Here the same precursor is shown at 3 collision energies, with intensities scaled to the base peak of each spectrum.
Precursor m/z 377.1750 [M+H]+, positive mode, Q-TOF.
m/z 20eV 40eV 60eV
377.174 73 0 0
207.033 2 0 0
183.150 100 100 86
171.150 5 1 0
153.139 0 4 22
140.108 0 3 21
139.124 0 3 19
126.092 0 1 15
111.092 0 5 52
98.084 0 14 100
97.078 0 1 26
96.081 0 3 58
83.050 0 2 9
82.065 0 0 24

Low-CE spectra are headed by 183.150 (C10H19N2O+); high-CE spectra are headed by 98.084 (C5H10N2+).
Q: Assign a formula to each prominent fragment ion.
183.150 C10H19N2O+, 153.139 C9H17N2+, 140.108 C8H14NO+, 139.124 C8H15N2+, 126.092 C7H12NO+, 111.092 C6H11N2+, 98.084 C5H10N2+, 97.078 C5H9N2+
Molecular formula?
C19H25ClN4O2
Report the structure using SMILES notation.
Clc1cccc(-c2noc(CCN3CCN(C4CCOCC4)CC3)n2)c1
